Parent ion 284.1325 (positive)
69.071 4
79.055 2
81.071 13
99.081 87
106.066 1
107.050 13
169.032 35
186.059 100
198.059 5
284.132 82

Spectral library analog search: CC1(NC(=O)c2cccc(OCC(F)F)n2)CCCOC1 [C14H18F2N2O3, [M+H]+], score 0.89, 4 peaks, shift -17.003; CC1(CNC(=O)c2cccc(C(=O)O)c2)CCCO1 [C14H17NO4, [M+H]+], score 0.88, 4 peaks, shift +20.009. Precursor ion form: [M+H]+. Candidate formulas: C14H19ClFN3 (+0.2 ppm), C14H21NO3S (+3.6 ppm), C13H24Cl2FN (-6.2 ppm), C15H14FN5 (+6.7 ppm), C7H18FN7O2S (+9.0 ppm); 20 CHNOPSFCl formulas within 10 ppm. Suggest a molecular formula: C14H21NO3S. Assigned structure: CC1COCCC1NCc1ccc(S(C)(=O)=O)cc1. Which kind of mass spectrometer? Bruker timsTOF Pro 2. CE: 20 eV. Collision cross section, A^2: 174.4.
